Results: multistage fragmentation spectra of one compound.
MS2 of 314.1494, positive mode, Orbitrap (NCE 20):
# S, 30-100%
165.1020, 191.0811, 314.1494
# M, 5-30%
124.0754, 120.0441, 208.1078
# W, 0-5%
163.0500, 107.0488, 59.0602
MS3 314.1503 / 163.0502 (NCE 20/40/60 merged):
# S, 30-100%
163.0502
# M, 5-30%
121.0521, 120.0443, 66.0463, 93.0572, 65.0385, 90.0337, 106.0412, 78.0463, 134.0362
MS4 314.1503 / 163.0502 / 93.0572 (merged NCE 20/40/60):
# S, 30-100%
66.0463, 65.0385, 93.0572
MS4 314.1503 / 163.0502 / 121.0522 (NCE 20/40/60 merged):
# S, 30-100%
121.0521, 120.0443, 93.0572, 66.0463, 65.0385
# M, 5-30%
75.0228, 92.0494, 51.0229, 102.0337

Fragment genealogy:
C17H20N3O3+, minus C9H13NO gives C8H7N2O2+, minus C2NO2 gives C6H7N+
C17H20N3O3+, minus C9H13NO gives C8H7N2O2+, minus CNO gives C7H7NO+
{"adduct": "[M+H]+", "formula": "C17H19N3O3", "name": "(2E)-2-(2-ethoxybenzylidene)-N-(4-methoxyphenyl)hydrazinecarboxamide", "smiles": "CCOc1ccccc1C=NNC(=O)Nc1ccc(OC)cc1"}
